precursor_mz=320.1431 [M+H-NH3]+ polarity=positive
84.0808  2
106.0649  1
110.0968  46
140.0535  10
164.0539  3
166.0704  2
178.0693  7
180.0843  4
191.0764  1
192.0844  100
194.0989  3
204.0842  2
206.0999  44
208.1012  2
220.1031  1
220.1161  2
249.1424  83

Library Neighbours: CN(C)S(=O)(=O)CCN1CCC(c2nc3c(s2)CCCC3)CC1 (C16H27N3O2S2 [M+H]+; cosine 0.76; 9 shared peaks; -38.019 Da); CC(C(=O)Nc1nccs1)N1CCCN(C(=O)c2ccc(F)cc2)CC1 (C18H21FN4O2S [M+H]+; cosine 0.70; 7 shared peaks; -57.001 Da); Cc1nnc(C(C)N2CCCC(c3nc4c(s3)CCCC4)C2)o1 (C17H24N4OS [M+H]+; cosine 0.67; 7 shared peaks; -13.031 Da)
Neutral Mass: 336.1620
Candidate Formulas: C16H24N4O2S (+1.1 ppm), C18H25ClN2O2 (+5.7 ppm), C13H26Cl2N6 (+8.2 ppm); 42 CHNOPSFCl formulas within 10 ppm
Formula: C16H24N4O2S
Fragments: 249.1424 C14H21N2S+, 206.0999 C12H16NS+, 194.0989 C11H16NS+, 192.0844 C11H14NS+, 180.0843 C10H14NS+, 178.0693 C10H12NS+, 140.0535 C7H10NS+, 110.0968 C7H12N+
Smiles: CC(C(=O)NC(N)=O)N1CCC(c2nc3c(s2)CCCC3)CC1
Instrument: Bruker timsTOF Pro 2
Collision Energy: 40 eV
Ccs: 172.1
